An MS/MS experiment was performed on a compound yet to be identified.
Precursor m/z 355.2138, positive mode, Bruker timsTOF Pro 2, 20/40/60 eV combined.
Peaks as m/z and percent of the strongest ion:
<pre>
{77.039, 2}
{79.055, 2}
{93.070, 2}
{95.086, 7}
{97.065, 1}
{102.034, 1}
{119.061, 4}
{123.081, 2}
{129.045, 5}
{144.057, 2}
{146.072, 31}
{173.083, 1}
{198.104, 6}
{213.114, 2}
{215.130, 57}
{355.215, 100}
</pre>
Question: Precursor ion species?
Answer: [M+H]+
Question: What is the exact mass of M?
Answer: 354.2056
Question: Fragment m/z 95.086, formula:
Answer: C7H11+
Question: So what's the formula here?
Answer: C20H26N4O2
Question: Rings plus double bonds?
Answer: 10
Question: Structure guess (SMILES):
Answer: O=C(CCC1CCOCC1)Nc1nc2ccccc2nc1N1CCCC1
